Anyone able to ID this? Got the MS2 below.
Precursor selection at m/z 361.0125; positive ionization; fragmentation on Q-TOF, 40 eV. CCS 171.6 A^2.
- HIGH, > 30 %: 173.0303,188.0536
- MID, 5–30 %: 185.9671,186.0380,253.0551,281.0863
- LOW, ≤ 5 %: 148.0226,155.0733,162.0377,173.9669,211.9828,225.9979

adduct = [M+H]+
formula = C15H13BrN4S
smiles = Brc1cncnc1N1CCCC1c1nc2ccccc2s1
